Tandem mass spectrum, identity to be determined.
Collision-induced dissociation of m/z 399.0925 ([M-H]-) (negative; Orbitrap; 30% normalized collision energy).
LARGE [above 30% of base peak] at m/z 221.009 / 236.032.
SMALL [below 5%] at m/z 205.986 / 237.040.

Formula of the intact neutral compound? C17H20O11. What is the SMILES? COc1c(OC2OC(CO)C(O)C(O)C2O)c(OC)c2oc(=O)ccc2c1O. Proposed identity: 5-Hydroxyisofraxidin 7-beta-D-Glucoside.
